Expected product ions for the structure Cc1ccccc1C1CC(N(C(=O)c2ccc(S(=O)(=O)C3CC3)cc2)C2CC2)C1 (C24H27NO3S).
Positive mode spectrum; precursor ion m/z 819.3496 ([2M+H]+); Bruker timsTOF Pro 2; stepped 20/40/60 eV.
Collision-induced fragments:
         质荷比         相对强度           归属
     410.179         1000  C24H28NO3S+
     145.102          428      C11H13+
     209.027          208    C10H9O3S+
     266.086           66  C13H16NO3S+
Ion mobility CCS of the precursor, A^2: 287.1
